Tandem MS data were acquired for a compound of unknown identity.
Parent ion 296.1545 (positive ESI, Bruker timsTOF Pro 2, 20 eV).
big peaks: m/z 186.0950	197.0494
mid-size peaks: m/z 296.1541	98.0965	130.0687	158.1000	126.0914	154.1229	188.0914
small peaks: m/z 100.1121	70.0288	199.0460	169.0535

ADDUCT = [M+H]+
FORMULA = C13H21N5OS
NAME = 1-(azepan-1-yl)-2-{[1-(prop-2-en-1-yl)-1H-1,2,3,4-tetrazol-5-yl]sulfanyl}propan-1-one
SMILES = n1nc(SC(C)C(=O)N2CCCCCC2)n(CC=C)n1
